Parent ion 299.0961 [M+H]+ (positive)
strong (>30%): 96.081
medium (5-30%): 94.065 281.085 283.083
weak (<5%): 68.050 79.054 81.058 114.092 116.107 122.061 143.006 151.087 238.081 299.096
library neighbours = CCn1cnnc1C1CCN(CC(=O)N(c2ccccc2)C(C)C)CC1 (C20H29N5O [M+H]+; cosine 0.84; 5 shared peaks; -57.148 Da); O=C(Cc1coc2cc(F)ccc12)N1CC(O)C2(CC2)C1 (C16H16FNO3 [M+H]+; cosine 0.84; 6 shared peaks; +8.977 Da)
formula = C14H16ClFN2O2
smiles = O=C(NCc1ccc(Cl)cc1F)N1CC(O)C2(CC2)C1
instrument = Bruker timsTOF Pro 2
collision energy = 20 eV
ccs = 168.8
